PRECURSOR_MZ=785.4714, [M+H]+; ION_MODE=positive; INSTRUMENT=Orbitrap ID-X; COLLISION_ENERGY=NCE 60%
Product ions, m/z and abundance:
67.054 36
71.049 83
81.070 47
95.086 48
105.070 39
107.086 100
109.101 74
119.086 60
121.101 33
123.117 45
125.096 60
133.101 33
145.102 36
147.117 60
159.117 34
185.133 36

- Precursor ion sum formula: C41H69O14+
- Neutral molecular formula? C41H68O14
- Rings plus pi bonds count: 8
- Which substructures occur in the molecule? alcohol; glycoside; steroid-type tetracycle
- Compound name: Isoastragaloside IV
- Top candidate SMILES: CC(C)(OC1OC(CO)C(O)C(O)C1O)C1CCC(C)(C2C(O)CC3(C)C4CC(O)C5C(C)(C)C(OC6OCC(O)C(O)C6O)CCC56CC46CCC23C)O1
- Organism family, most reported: Fabaceae
